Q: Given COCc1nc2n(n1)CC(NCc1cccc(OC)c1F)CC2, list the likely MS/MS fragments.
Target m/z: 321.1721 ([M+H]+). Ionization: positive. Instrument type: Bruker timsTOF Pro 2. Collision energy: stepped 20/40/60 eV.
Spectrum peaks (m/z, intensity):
- up to 5%: 95.0606; 152.0633; 191.0847; 105.0703 [C8H9+]; 80.0500
- 5 to 30%: 178.0669 [C10H9FNO+]; 219.0808; 122.0719; 246.1035 [C13H13FN3O+]; 109.0455 [C7H6F+]; 133.0653 [C9H9O+]; 260.1197 [C14H15FN3O+]; 274.1230; 247.1113; 218.0728; 190.0783
- over 30%: 289.1467 [C15H18FN4O+]; 321.1728 [C16H22FN4O2+]; 139.0559 [C8H8FO+]; 234.1042
CCS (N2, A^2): 174.8
